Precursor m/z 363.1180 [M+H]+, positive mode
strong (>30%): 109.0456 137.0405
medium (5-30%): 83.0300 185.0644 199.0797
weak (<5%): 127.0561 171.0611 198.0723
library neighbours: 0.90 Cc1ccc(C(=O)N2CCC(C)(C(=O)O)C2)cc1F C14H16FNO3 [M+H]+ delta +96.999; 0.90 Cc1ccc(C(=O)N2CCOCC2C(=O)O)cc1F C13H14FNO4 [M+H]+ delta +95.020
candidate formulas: C18H19FN2O3S (+1.9 ppm), C10H24ClN4O6P (-4.1 ppm), C16H18F4N2OS (+8.6 ppm), C17H18F4O4 (-9.4 ppm), C22H19O3P (+9.8 ppm); 118 CHNOPSFCl formulas within 10 ppm
formula: C18H19FN2O3S
diagnostic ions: 109.0456 = fluorobenzyl
smiles: c1cc(S(=O)(=O)N2CCCC2)ccc1NC(=O)c1ccc(F)c(C)c1
instrument: Bruker timsTOF Pro 2
collision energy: 60 eV
ccs: 192.0
